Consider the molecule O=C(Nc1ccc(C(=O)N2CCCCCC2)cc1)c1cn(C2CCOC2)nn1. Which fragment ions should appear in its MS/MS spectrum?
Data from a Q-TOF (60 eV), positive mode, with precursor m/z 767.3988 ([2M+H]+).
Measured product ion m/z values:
126.0926 = 4.3% C7H12NO+
166.0616 = 2.9% C7H8N3O2+
229.1339 = 9.1% C14H17N2O+
245.1291 = 5.8% C14H17N2O2+
257.0922 = 7.9%
285.0987 = 9.1% C14H13N4O3+
356.1970 = 3.8%
384.2036 = 100.0% C20H26N5O3+
CCS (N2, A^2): 288.6
